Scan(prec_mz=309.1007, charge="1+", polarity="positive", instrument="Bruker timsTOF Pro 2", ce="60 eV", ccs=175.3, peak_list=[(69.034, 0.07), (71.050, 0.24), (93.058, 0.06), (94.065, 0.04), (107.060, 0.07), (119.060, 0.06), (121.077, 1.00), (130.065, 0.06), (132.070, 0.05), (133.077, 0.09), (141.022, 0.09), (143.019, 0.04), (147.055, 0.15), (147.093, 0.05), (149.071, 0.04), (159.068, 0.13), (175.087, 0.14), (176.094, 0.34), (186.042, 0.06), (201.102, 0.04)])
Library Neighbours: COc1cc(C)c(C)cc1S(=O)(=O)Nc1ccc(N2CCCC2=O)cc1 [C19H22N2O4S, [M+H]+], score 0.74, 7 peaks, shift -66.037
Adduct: [M+H]+
Candidate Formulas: C15H17ClN2O3 (+2.1 ppm), C14H22Cl2O3 (-3.8 ppm), C8H19F3N4OS2 (-5.9 ppm); 55 CHNOPSFCl formulas within 10 ppm
Formula: C15H17ClN2O3
Smiles: O=C(Nc1ccc(N2CCCC2=O)c(Cl)c1)C1CCCO1
